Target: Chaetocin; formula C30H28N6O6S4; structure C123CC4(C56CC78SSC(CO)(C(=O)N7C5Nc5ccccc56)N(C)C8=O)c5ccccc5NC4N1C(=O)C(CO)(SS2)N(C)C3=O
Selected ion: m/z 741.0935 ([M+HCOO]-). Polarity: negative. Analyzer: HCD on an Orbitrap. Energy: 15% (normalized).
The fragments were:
Strong (>30%): 284.051; 631.146 [C30H27N6O6S2-]. Medium (5-30%): 76.952 [CHS2-]; 153.030 [C6H5N2O3-]; 282.090; 348.050; 567.203.
